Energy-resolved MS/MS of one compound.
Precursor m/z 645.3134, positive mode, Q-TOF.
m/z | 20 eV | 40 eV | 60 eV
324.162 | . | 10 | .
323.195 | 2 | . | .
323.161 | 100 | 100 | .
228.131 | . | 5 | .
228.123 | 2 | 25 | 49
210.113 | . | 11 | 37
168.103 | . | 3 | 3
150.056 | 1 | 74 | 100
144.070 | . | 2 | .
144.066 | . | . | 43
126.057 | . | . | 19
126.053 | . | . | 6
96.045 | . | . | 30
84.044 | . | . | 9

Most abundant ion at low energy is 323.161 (C16H23N2O5+); at high energy it is 150.056 (C8H8NO2+).
Adduct	[2M+H]+
Fragments	323.161 C16H23N2O5+; 228.123 C11H18NO4+; 210.113 C11H16NO3+; 150.056 C8H8NO2+; 144.066 C6H10NO3+; 126.057 C6H8NO2+; 96.045 C5H6NO+
Formula	C16H22N2O5
Smiles	O=C(O)CCN(C(=O)CCn1ccccc1=O)C1CCOCC1
Name	3-[N-(oxan-4-yl)-3-(2-oxo-1,2-dihydropyridin-1-yl)propanamido]propanoic acid
